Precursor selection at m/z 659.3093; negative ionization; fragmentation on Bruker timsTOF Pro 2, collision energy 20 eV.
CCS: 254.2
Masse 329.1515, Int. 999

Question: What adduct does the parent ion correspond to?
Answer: [2M-H]-
Question: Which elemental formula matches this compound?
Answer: C18H22N2O4
